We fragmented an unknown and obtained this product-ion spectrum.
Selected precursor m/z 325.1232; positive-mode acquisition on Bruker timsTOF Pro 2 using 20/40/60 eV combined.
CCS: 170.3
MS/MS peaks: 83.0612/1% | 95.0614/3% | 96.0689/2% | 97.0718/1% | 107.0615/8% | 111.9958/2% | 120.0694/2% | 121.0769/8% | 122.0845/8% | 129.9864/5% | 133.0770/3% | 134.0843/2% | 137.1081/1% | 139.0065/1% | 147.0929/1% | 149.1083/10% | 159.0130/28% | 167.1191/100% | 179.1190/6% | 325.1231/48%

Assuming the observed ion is [M+H]+, M is 325.1232 - 1.0073 = 324.1159 Da.
Elemental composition C15H18ClFN4O (+1.9 ppm, RDBE 8), picked from 57 formulas within 10 ppm.
Fragments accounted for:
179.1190 C10H15N2O+, loss of C5H4ClFN2
167.1191 C9H15N2O+, loss of C6H4ClFN2
159.0130 C6H5ClFN2+, loss of C9H14N2O
129.9864 C5H2ClFN+, loss of C10H17N3O
Explained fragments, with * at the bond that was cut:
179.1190 *CC1CCCOC1c1nccn1C
167.1191 *C1CCCOC1c1nccn1C
159.0130 *CNc1ncc(Cl)cc1F
129.9864 *c1ncc(Cl)cc1F
Compound: Cn1ccnc1C1OCCCC1CNc1ncc(Cl)cc1F; Formula: C15H18ClFN4O
